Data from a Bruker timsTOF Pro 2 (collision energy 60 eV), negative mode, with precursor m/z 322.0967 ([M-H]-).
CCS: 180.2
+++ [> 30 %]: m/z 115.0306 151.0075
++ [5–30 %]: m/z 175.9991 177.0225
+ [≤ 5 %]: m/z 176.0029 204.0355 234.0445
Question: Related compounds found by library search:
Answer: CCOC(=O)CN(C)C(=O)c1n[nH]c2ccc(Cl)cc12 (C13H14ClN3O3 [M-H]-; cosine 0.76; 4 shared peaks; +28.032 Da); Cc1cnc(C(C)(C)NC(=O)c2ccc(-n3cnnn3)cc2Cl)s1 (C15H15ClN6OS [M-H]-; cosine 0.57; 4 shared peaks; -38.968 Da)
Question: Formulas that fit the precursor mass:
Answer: C15H18ClN3O3 (+1.0 ppm), C13H14F5N3O (-5.3 ppm), C13H17ClF3N3O (+8.5 ppm); 55 CHNOPSFCl formulas within 10 ppm
Question: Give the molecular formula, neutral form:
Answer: C15H18ClN3O3
Question: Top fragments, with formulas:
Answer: 151.0075 C7H4ClN2-, 115.0306 C7H3N2-
Question: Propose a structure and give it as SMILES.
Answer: c12ccc(Cl)cc1c(C(=O)NC(C)COC1CCOC1)n[nH]2
